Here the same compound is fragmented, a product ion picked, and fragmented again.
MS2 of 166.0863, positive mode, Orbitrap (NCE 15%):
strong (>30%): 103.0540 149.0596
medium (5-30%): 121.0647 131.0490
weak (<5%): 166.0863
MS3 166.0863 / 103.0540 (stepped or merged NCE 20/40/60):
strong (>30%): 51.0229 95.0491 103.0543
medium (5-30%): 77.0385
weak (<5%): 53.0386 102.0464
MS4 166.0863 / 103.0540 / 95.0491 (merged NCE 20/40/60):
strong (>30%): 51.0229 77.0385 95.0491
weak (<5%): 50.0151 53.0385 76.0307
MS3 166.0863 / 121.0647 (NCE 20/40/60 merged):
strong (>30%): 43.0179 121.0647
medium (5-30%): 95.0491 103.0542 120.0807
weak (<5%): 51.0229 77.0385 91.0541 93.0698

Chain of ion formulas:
C9H12NO2+, minus CH5NO2 gives C8H7+
C9H12NO2+, minus CH3NO gives C8H9O+
{"adduct": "[M+H]+", "formula": "C9H11NO2", "smiles": "CC(N)(C(=O)O)c1ccccc1"}
